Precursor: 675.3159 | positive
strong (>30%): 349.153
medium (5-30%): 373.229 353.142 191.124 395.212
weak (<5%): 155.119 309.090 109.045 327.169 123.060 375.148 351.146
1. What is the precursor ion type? [2M+Na]+
2. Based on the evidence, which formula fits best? C19H22N2O3
3. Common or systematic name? 1-(3,5-dimethoxybenzoyl)-N-phenylpyrrolidin-3-amine
4. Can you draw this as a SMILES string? O(C)c1cc(OC)cc(C(=O)N2CCC(Nc3ccccc3)C2)c1
5. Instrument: Bruker timsTOF Pro 2
6. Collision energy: 20/40/60 eV combined
7. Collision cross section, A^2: 259.0
